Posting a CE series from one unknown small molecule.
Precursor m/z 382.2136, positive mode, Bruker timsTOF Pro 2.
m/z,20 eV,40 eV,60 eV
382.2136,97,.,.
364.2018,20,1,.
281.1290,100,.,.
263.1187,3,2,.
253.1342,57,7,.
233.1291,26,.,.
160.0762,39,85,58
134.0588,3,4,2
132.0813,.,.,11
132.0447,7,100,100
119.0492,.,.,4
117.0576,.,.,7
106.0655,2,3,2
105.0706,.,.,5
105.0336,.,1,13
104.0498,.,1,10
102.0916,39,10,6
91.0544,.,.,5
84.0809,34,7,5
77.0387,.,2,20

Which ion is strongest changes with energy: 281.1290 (C17H17N2O2+) at the low end, 132.0447 (C8H6NO+) at the high end.
Adduct	[M+H]+
Formula	C22H27N3O3
Smiles	c1(C)c(C)cccc1NC(=O)CNc1ccccc1C(=O)N1CCCC1CO
